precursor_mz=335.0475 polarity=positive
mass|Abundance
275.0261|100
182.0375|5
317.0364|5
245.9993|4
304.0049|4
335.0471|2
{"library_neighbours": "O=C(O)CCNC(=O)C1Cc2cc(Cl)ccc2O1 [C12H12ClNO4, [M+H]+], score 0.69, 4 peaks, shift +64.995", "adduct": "[M+H]+", "candidate_formulas": "C12H15ClN2O5S (+3.6 ppm), C13H10N4O5S (+9.1 ppm), C15H9ClF2N4O (-9.2 ppm), C11H12F2N4O2S2 (+9.7 ppm); 115 CHNOPSFCl formulas within 10 ppm", "formula": "C12H15ClN2O5S", "fragments": "317.0364 C12H14ClN2O4S+; 304.0049 C11H11ClNO5S+; 275.0261 C10H12ClN2O3S+; 245.9993 C9H9ClNO3S+; 182.0375 C9H9ClNO+", "smiles": "CNC(=O)c1cc(Cl)c(C)c(S(=O)(=O)NCCC(=O)O)c1", "instrument": "Bruker timsTOF Pro 2", "collision_energy": "20 eV"}
